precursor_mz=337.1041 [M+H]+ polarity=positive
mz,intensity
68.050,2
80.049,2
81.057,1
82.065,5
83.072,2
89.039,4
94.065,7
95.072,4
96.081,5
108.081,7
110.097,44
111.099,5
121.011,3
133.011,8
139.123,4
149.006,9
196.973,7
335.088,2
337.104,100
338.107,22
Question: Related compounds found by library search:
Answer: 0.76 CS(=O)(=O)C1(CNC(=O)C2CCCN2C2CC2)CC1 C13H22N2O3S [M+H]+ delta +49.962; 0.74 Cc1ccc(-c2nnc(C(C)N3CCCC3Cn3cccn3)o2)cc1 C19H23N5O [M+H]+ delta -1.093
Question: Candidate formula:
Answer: C16H20N2O2S2
Question: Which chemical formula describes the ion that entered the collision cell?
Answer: C16H21N2O2S2+
Question: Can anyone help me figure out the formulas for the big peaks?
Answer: 133.011 C8H5S+; 110.097 C7H12N+; 108.081 C7H10N+
Question: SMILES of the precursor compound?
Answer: CN1CCC2CN(S(=O)(=O)c3csc4ccccc34)CC2C1
Question: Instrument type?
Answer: Bruker timsTOF Pro 2
Question: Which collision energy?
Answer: stepped 20/40/60 eV
Question: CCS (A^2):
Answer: 173.4
